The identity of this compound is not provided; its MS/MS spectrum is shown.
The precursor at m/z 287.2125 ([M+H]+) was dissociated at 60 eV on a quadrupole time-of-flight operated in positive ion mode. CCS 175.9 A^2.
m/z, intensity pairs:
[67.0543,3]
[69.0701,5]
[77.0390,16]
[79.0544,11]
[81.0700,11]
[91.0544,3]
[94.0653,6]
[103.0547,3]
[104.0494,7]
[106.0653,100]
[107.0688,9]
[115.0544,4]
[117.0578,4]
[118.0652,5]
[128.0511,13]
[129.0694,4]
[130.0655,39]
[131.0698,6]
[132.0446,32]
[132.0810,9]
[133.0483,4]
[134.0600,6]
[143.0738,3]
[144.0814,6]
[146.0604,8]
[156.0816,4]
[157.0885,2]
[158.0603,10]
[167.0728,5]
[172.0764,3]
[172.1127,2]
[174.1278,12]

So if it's [M+H]+, the molecule itself is 287.2125 - 1.0073 = 286.2052 Da.
Within 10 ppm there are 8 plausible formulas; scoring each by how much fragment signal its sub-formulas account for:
C15H27FN2O2 -1.5 ppm, 15%
C18H26N2O +2.5 ppm, 90%
C11H23FN8 +7.9 ppm, 50%
Evidence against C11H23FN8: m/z 172.0764 is matched only by C11H10NO+ from C18H26N2O.
The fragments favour C18H26N2O (+2.5 ppm; RDBE 7).
Proposed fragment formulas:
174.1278 C12H16N+, loss of C6H11NO
132.0446 C8H6NO+, loss of C10H21N
130.0655 C9H8N+, loss of C9H19NO
128.0511 C9H6N+, loss of C9H21NO
106.0653 C7H8N+, loss of C11H19NO
79.0544 C6H7+, loss of C12H20N2O
77.0390 C6H5+, loss of C12H22N2O; phenyl
Candidate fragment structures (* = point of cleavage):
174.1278 *N1CC2(CCCC2)c2ccccc21
77.0390 *c1ccccc1*
Identified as CC(C)(N)CCC(=O)N1CC2(CCCC2)c2ccccc21 (molecular formula C18H26N2O).
